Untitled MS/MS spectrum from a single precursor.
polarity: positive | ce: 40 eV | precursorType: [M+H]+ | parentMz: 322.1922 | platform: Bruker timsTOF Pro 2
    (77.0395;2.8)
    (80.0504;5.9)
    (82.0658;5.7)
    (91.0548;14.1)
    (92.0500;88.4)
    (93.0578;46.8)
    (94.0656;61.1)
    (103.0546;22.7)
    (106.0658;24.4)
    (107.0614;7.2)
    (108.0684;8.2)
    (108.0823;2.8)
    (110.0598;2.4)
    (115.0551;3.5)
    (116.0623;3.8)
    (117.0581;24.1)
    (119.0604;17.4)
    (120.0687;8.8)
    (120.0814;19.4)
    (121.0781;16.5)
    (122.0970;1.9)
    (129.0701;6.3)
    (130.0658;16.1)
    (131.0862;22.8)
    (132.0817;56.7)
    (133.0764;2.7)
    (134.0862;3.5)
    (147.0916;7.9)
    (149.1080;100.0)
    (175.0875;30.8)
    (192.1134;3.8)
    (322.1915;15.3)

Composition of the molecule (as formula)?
C20H23N3O
Canonical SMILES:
C(NC(=O)N(Cc1cccnc1)C1CC1)C1(c2ccccc2)CC1
